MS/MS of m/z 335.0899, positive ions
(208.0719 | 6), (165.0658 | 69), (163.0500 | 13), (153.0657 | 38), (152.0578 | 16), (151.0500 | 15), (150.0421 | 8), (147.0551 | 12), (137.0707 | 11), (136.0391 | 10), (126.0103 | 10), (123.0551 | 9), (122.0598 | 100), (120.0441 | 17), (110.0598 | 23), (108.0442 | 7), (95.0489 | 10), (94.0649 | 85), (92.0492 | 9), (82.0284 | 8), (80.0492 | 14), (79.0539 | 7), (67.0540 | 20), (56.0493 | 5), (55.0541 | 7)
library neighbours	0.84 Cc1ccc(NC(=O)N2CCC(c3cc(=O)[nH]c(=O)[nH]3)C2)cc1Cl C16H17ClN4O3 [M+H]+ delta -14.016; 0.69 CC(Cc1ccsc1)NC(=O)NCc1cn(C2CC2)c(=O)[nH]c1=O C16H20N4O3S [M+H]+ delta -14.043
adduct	[M+H]+
neutral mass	334.0833
formula	C15H15ClN4O3
smiles	[nH]1c(C2CCN(C(=O)Nc3ccccc3Cl)C2)cc(=O)[nH]c1=O
name	N-(2-chlorophenyl)-3-(2,6-dioxo-1,2,3,6-tetrahydropyrimidin-4-yl)pyrrolidine-1-carboxamide
instrument	Orbitrap ID-X
collision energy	NCE 60
